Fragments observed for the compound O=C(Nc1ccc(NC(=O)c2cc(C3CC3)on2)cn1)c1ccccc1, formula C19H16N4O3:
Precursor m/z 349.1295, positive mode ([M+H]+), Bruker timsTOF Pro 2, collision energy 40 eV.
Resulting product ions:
strong (>30%): 228.0772 [C12H10N3O2+] 222.0667 [C13H8N3O+] 105.0339 [C7H5O+]
medium (5-30%): 331.1187 [C19H15N4O2+] 240.0770 [C13H10N3O2+] 119.0245 [C6H3N2O+] 77.0387 [C6H5+] 69.0336
weak (<5%): 213.0897 147.0199 [C7H3N2O2+] 137.0356 [C6H5N2O2+] 108.0447 [C6H6NO+]
